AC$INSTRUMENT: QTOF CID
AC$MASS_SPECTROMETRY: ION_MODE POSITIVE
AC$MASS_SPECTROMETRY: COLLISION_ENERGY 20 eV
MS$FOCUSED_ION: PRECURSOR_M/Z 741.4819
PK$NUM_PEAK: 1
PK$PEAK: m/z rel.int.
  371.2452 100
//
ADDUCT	[2M+H]+
FORMULA	C21H30N4O2
